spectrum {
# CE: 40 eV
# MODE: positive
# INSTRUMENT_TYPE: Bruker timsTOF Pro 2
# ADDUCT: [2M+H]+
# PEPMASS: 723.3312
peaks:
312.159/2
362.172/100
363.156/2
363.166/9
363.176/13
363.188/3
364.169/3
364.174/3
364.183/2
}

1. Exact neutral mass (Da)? 361.1636
2. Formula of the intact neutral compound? C16H25F2N3O2S
